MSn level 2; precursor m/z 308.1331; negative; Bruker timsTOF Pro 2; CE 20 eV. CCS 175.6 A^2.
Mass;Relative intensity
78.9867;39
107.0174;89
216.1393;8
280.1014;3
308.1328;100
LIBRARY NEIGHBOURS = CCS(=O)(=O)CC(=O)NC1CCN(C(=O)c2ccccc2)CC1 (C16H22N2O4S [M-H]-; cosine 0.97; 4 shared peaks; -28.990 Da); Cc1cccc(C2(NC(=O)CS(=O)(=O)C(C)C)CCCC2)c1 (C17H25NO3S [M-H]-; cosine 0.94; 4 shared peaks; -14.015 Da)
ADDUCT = [M-H]-
FORMULA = C16H23NO3S
PRECURSOR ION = C16H22NO3S-
FRAGMENTS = 216.1393 C14H18NO-, 107.0174 C3H7O2S-, 78.9867 CH3O2S-
SMILES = C(=O)(CS(=O)(=O)CC)NC(c1ccccc1)C1CCCC1
NAME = N-[cyclopentyl(phenyl)methyl]-2-(ethanesulfonyl)acetamide
